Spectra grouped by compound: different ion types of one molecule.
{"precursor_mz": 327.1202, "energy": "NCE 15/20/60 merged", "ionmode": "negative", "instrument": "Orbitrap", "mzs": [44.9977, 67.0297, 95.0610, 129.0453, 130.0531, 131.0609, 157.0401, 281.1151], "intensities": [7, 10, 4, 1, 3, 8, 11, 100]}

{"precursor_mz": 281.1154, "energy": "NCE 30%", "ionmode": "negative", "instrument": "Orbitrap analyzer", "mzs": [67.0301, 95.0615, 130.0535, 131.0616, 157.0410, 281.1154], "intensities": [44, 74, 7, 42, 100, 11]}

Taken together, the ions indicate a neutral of 282.1220 from 327.1202 as [M+HCOO]-; 282.1227 from 281.1154 as [M-H]-.
Composition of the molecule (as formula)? C14H14N6O. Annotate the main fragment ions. from the [M-H]- precursor, 95.0615 C5H7N2-, 67.0301 C3H3N2-. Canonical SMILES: CCn1cc(C(=O)Nc2ccc(-n3ccnn3)cc2)cn1.
